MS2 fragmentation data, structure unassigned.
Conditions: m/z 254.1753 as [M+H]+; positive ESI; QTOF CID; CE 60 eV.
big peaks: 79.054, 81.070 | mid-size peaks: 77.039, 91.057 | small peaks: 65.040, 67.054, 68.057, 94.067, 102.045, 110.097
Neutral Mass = 253.1678
Precursor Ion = C14H24NO3+
Fragments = 110.097 C7H12N+, 94.067 C6H8N+, 81.070 C6H9+, 79.054 C6H7+, 77.039 C6H5+, 65.040 C5H5+
Formula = C14H23NO3
Rdbe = 4
Groups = carboxylic acid; amide; pyrrolidine
Smiles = CC1CC(C)N(C(=O)C2CCC(C(=O)O)CC2)C1
Name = (1r,4r)-4-(2,4-dimethylpyrrolidine-1-carbonyl)cyclohexane-1-carboxylic acid
